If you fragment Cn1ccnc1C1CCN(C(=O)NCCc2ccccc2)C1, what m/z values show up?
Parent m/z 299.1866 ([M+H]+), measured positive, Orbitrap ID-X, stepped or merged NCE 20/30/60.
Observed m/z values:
95.0603 9 C5H7N2+
120.0682 9 C7H8N2+
123.0916 16 C7H11N2+
133.0760 24 C8H9N2+
135.0916 33 C8H11N2+
152.1182 24 C8H14N3+
178.0976 100 C9H12N3O+
299.1869 48 C17H23N4O+
